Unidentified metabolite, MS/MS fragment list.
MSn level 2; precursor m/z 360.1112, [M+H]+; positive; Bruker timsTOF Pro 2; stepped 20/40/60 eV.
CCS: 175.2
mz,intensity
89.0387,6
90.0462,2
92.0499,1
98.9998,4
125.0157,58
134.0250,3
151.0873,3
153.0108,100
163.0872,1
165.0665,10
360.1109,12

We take [M+H]+, so the intact neutral weighs 360.1112 - 1.0073 = 359.1039 Da.
Exam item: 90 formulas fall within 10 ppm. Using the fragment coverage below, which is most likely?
C13H15F2N5O5 -0.6 ppm, 100%
C18H18ClN3O3 +0.7 ppm, 100%
C17H18N3O4P +1.2 ppm, 100%
No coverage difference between C18H18ClN3O3 and C13H15F2N5O5 was observed; formula = C18H18ClN3O3 (+0.7 ppm, RDBE 11).
Identify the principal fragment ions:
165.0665 C8H9N2O2+, loss of C10H10ClNO
153.0108 C8H6ClO+, loss of C10H13N3O2
134.0250 C7H4NO2+, loss of C11H15ClN2O
125.0157 C7H6Cl+, loss of C11H13N3O3; chlorobenzyl
89.0387 C7H5+, loss of C11H14ClN3O3
Give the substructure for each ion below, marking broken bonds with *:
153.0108 *C(=O)c1cc(Cl)ccc1C
125.0157 *c1cc(Cl)ccc1C
89.0387 *c1ccc(C)c(*)c1
All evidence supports C18H18ClN3O3 with the connectivity c1c(Cl)ccc(C)c1C(=O)N1CC2CC1C2c1ocnc1C(=O)NC.
